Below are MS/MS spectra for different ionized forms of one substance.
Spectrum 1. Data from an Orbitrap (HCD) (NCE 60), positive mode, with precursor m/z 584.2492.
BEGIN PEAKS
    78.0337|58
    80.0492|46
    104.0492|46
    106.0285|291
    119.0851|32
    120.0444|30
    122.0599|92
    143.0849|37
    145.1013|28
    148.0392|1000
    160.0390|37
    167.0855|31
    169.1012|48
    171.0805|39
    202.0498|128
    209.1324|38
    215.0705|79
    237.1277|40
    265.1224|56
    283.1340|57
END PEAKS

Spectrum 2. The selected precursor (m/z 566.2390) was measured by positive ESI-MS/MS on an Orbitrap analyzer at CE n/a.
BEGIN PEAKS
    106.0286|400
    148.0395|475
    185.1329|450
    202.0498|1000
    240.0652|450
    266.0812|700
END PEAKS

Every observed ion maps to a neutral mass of 583.2419 from 584.2492 as [M+H]+, 583.2423 from 566.2390 as [M+H-H2O]+.
Suggest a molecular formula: C31H37NO10. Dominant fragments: from the [M+H]+ precursor, 202.0498 C11H8NO3+; 171.0805 C12H11O+; 160.0390 C9H6NO2+; 80.0492 C5H6N+; 78.0337 C5H4N+. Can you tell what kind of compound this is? Steroids and steroid derivatives / Hydroxysteroids. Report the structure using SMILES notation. CC(=O)OCC1(C)C(OC(C)=O)CCC2(C)C1CC(OC(C)=O)C1(C)Oc3cc(-c4cccnc4)oc(=O)c3C(O)C21. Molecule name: Pyripyropene A. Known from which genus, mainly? Aspergillus.
